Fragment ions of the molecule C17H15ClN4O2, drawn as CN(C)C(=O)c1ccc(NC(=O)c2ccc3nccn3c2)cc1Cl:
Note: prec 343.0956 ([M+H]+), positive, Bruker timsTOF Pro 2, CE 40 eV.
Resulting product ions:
Tall (>30%): 145.0403 | Medium (5-30%): 72.0447 117.0451 118.0531 119.0603 154.9901 298.0380 | Short (<5%): 144.0561 181.0535 343.0952
CCS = 177.1
